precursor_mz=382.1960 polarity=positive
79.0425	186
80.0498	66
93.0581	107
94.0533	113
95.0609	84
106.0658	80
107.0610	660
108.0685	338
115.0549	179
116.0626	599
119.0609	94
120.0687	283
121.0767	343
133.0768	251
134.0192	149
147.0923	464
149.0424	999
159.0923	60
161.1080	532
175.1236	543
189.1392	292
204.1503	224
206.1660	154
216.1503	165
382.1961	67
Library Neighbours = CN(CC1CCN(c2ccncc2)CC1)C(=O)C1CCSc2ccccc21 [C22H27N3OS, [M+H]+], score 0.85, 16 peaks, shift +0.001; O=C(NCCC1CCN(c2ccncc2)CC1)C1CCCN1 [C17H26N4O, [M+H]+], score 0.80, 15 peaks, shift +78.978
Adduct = [M+H]+
Neutral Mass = 381.1875
Formula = C22H27N3OS
Smiles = O=C(NCCC1CCN(c2ccncc2)CC1)C1CCSc2ccccc21
Name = N-{2-[1-(pyridin-4-yl)piperidin-4-yl]ethyl}-3,4-dihydro-2H-1-benzothiopyran-4-carboxamide
Instrument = Bruker timsTOF Pro 2
Collision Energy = 60 eV
